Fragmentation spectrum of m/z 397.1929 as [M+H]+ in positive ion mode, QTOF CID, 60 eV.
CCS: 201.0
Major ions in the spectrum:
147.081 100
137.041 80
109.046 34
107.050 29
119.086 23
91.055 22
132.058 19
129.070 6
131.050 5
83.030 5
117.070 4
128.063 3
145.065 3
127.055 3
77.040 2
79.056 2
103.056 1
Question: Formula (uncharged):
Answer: C23H25FN2O3
Question: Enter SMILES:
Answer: Cc1ccc(C(=O)N2CCN(C(=O)C3CCCc4c(O)cccc43)CC2)cc1F
